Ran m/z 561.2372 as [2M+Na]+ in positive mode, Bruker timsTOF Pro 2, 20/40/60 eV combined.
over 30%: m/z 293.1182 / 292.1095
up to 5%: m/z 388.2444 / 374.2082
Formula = C11H18F3NO3
Rdbe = 2
